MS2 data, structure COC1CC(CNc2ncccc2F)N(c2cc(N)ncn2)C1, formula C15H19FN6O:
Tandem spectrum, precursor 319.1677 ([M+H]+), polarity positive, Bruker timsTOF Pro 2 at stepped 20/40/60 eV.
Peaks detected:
strong (>30%): 319.168 [C15H20FN6O+] 207.125 [C10H15N4O+]
medium (5-30%): 180.114 [C9H14N3O+] 177.083 [C10H10FN2+] 175.099 151.063 [C6H7N4O+] 148.088 135.067
weak (<5%): 275.131 166.086 [C7H10N4O+] 131.061 123.067 108.056 82.066 [C5H8N+] 81.047
